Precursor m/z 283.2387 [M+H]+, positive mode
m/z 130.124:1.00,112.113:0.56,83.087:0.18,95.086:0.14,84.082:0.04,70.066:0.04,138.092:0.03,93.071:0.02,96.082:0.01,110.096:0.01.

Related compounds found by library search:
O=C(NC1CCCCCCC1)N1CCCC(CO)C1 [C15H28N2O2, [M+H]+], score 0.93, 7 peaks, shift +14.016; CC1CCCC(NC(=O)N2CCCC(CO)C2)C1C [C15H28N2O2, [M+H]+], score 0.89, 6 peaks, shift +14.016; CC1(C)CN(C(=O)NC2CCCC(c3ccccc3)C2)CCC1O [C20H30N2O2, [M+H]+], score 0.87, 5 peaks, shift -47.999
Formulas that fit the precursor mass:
C16H30N2O2 (+2.5 ppm), C9H27FN8O (+7.9 ppm)
Proposed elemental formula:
C16H30N2O2
Formula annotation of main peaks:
130.124 C7H16NO+; 112.113 C7H14N+; 95.086 C7H11+; 84.082 C5H10N+; 83.087 C6H11+
Structure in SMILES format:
O=C(NCC1CCCCCC1)N1CCCC(CO)CC1
Instrument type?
Bruker timsTOF Pro 2
Which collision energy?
40 eV
Collision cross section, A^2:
173.9
